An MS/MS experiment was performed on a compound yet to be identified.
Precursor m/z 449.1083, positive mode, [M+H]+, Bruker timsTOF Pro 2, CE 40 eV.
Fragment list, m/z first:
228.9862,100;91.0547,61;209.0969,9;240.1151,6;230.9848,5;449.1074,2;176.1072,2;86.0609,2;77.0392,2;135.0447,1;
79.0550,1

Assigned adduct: [M+H]+. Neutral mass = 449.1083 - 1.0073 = 448.1010 Da.
Allowing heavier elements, C21H25BrN2O4 fits at +2.8 ppm (RDBE 10).
Reading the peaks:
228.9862 C9H10BrO2+, loss of C12H16N2O2
91.0547 C7H7+, loss of C14H19BrN2O4; benzyl/tropylium
Assign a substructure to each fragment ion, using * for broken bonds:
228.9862 *Cc1cc(Br)c(OC)c(OC)c1
91.0547 *Cc1ccccc1
In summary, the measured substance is COc1cc(CNC(=O)C2(O)CCN(Cc3ccccc3)C2)cc(Br)c1OC, of composition C21H25BrN2O4.
